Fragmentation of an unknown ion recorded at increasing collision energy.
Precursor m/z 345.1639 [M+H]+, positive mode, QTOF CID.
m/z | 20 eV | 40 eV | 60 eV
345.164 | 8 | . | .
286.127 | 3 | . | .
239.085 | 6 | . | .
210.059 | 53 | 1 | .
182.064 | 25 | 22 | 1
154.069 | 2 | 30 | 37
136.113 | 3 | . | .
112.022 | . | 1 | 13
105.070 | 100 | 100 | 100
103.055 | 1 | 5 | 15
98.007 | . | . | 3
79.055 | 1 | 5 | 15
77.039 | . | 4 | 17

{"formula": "C19H24N2O2S", "smiles": "Cc1ccccc1CN(C)C(=O)Cn1c2c(sc1=O)CC(C)CC2", "name": "N-methyl-2-(6-methyl-2-oxo-2,3,4,5,6,7-hexahydro-1,3-benzothiazol-3-yl)-N-[(2-methylphenyl)methyl]acetamide"}
